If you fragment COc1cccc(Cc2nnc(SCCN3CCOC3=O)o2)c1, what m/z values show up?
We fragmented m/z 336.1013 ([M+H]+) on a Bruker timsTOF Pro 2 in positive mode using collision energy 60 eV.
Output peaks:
# strong, over 30%
70.065	114.055
# medium, 5 to 30%
91.055	121.065
# weak, up to 5%
68.049
